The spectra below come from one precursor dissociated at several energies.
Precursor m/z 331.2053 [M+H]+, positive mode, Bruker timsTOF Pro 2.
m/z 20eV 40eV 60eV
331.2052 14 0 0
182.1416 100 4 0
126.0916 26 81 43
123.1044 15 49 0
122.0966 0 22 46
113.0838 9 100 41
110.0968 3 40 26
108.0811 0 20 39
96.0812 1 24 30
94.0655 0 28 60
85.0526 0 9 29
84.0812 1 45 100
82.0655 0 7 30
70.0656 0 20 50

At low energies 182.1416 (C10H18N2O+) dominates the spectrum; 84.0812 (C5H10N+) does so at high energies.
Q: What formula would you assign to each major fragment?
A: 182.1416 C10H18N2O+, 126.0916 C7H12NO+, 123.1044 C8H13N+, 122.0966 C8H12N+, 113.0838 C6H11NO+, 110.0968 C7H12N+, 108.0811 C7H10N+, 96.0812 C6H10N+
Q: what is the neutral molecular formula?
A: C16H30N2O3S
Q: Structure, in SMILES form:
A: CC(=O)N(CC1CCCN1S(=O)(=O)CCC(C)(C)C)C1CC1
Q: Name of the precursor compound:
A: N-cyclopropyl-N-{[1-(3,3-dimethylbutanesulfonyl)pyrrolidin-2-yl]methyl}acetamide
